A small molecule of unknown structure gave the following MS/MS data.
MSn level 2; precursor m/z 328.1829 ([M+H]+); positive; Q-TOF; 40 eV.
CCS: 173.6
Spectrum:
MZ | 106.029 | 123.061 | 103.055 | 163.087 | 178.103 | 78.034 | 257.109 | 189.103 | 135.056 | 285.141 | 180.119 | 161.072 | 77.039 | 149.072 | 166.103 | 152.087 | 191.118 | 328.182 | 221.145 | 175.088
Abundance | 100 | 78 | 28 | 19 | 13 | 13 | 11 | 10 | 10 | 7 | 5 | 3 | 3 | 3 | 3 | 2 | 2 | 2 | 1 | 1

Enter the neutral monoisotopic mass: 327.1747
Best-matching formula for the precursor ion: C19H23FN3O+
Assigned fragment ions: 178.103 C11H13FN+, 163.087 C9H11N2O+, 123.061 C8H8F+, 106.029 C6H4NO+, 103.055 C8H7+
The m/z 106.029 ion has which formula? C6H4NO+
The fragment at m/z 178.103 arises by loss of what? C8H10N2O
Any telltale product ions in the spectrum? 77.039 = phenyl
Best-fit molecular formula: C19H22FN3O
Total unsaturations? 10
Which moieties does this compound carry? amide; tertiary amine; benzene ring; pyridine; aryl fluoride
Putative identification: 1-[2-(2-fluorophenyl)ethyl]-4-(pyridine-4-carbonyl)-1,4-diazepane
Tentative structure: c1cccc(CCN2CCCN(C(=O)c3ccncc3)CC2)c1F
